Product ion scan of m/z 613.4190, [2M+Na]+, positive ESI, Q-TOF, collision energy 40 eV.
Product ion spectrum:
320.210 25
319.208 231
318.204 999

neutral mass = 295.2147
formula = C17H29NO3
